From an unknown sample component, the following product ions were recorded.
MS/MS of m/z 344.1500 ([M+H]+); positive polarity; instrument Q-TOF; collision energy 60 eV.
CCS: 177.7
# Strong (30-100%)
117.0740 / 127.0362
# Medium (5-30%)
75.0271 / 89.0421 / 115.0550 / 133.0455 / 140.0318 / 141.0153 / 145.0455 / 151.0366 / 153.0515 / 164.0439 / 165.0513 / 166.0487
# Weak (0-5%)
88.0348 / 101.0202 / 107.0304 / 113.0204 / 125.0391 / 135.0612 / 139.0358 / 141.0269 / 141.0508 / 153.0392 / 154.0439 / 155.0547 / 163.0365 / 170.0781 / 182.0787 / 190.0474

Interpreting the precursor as [M+H]+ gives M = 344.1500 - 1.0073, i.e. 343.1427 Da.
52 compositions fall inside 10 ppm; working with C17H23F2NO2S (+2.8 ppm; RDBE 6).
Going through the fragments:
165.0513 C10H7F2+, loss of C7H17NO2S
164.0439 C10H6F2+, loss of C7H18NO2S
153.0515 C9H7F2+, loss of C8H17NO2S
145.0455 C7H7F2O+, loss of C10H17NOS
140.0318 C7H4F2N+, loss of C10H20O2S
127.0362 C7H5F2+, loss of C10H19NO2S
117.0740 C6H13S+, loss of C11H11F2NO2
Fragmentation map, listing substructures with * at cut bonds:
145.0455 *OC(*)c1ccc(F)c(F)c1
127.0362 *C(*)c1ccc(F)c(F)c1
117.0740 *C(SCC)C(C)C
Spectrum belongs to rac-N-[(2R,3S)-2-(3,4-difluorophenyl)oxolan-3-yl]-2-(ethylsulfanyl)-3-methylbutanamide (C17H23F2NO2S); structure given as CCSC(C(=O)NC1CCOC1c1ccc(F)c(F)c1)C(C)C.
